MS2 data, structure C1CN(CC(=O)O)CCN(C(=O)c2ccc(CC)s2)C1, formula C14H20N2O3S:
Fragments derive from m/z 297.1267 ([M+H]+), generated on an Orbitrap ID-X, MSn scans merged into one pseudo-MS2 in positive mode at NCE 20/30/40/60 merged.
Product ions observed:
139.021/999 C7H7OS+
96.003/325 C5H4S+
123.998/176 C6H4OS+
196.079/136 C10H14NOS+
67.054/114 C5H7+
297.127/114 C14H21N2O3S+
69.987/100
95.049/68 C6H7O+
44.979/57
94.995/55 C5H3S+
113.107/54 C6H13N2+
111.026/50 C6H7S+
78.046/48 C6H6+
70.995/45
68.979/43
77.039/34
